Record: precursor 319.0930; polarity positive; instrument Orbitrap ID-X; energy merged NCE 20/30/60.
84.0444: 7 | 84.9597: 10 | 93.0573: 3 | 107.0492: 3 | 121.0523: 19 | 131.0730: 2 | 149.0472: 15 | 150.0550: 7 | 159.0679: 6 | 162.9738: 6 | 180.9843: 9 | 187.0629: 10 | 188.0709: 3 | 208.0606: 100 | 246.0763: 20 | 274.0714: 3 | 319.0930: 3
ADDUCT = [M+H]+
FORMULA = C15H14N2O6
PRECURSOR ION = C15H15N2O6+
FRAGMENTS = 246.0763 C13H12NO4+; 208.0606 C10H10NO4+; 187.0629 C11H9NO2+; 149.0472 C8H7NO2+; 121.0523 C7H7NO+
SMILES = O=C(O)COc1cccc2c1CN(C1CCC(=O)NC1=O)C2=O
